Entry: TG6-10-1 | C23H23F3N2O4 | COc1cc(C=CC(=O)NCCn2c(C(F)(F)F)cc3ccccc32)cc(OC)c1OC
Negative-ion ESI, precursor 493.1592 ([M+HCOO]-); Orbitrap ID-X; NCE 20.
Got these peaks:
Big peaks (>30%): m/z 44.998,184.038
Mid-size peaks (5-30%): m/z 447.154
